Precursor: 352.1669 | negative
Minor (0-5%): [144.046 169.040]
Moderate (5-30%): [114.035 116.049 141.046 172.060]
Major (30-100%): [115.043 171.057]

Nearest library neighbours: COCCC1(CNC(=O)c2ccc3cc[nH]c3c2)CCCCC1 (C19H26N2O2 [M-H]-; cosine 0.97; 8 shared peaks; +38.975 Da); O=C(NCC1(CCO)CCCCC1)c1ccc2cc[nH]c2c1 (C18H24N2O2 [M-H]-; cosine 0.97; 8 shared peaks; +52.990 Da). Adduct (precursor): [M-H]-. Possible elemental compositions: C20H23N3O3 (+0.7 ppm), C13H23N9OS (-1.3 ppm), C15H24ClN7O (+3.1 ppm), C16H29ClFNO4 (-7.8 ppm); 46 CHNOPSFCl formulas within 10 ppm. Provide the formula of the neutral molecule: C20H23N3O3. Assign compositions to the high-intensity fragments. 171.057 C10H7N2O-, 144.046 C9H6NO-, 141.046 C9H5N2-, 115.043 C8H5N-, 114.035 C8H4N-. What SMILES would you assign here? Cc1ccc(C(CNC(=O)c2ccc3cc[nH]c3c2)N2CCOCC2)o1. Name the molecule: N-[2-(5-methylfuran-2-yl)-2-(morpholin-4-yl)ethyl]-1H-indole-6-carboxamide. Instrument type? Bruker timsTOF Pro 2. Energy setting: 60 eV. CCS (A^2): 194.1.
